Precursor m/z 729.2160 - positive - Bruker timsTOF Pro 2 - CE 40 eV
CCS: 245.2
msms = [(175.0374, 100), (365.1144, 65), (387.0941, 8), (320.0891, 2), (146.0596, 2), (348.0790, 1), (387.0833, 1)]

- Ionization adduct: [2M+H]+
- Molecular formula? C18H15F3N2O3
- Note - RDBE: 11
- Inferred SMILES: O=C1CC(C(=O)NCc2ccc(OC(F)(F)F)cc2)c2ccccc2N1
